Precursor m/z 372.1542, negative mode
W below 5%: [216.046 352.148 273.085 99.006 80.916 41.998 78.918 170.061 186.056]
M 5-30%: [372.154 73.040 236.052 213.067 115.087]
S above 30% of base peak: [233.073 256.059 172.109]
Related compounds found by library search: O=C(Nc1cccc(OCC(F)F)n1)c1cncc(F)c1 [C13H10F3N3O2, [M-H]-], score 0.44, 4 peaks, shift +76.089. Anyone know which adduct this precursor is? [M-H]-. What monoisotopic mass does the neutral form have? 373.1613. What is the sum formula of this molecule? C17H22F3N3O3. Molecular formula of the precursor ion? C17H21F3N3O3-. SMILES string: CC(C)(C)NC(=O)NC(=O)CNC1Cc2ccccc2OC1C(F)(F)F. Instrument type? Orbitrap ID-X. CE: NCE 20.
